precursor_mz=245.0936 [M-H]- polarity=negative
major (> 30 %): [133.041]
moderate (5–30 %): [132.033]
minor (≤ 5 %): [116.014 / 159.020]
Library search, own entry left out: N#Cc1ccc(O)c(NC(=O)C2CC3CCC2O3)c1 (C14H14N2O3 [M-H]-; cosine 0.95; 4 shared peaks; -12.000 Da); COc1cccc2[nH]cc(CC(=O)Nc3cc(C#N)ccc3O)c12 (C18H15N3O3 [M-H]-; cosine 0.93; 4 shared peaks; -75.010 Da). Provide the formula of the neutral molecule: C13H14N2O3. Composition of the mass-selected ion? C13H13N2O3-. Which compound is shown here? N-(5-cyano-2-hydroxyphenyl)-2-(oxolan-2-yl)acetamide. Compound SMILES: C1CCC(CC(=O)Nc2cc(C#N)ccc2O)O1. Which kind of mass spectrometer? Bruker timsTOF Pro 2. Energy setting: 40 eV. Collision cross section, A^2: 158.8.
